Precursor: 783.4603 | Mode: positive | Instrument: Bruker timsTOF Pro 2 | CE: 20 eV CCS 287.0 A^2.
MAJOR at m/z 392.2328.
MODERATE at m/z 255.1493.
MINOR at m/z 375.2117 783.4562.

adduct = [2M+H]+
formula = C24H29N3O2
smiles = CCN(C(=O)Cc1ccc(NC(=O)C2(N)CC3(CCC3)C2)cc1)c1ccccc1
